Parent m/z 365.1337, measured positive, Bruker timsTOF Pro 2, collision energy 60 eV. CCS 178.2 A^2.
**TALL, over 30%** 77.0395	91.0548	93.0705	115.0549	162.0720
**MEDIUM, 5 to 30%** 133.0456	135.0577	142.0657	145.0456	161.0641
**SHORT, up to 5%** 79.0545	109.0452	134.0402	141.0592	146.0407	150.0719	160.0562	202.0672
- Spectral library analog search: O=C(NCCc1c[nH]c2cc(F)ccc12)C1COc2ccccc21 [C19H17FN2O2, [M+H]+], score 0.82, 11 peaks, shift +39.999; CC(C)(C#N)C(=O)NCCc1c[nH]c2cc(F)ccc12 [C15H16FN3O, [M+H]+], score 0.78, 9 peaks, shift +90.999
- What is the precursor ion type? [M+H]+
- Formula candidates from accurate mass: C18H21FN2O3S (+2.0 ppm), C9H25ClN6O5S (-8.6 ppm), C13H26ClFO8 (-9.9 ppm); 115 CHNOPSFCl formulas within 10 ppm
- Proposed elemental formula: C18H21FN2O3S
- Assigned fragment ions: 162.0720 C10H9FN+, 161.0641 C7H13O2S+, 146.0407 C9H5FN+, 145.0456 C10H6F+, 142.0657 C10H8N+, 133.0456 C9H6F+, 109.0452 C7H6F+
- Predicted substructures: amide; sulfone; benzene ring; indole; aryl fluoride
- Which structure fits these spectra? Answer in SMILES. O=C(NCCc1c[nH]c2cc(F)ccc12)C1CC12CCS(=O)(=O)CC2
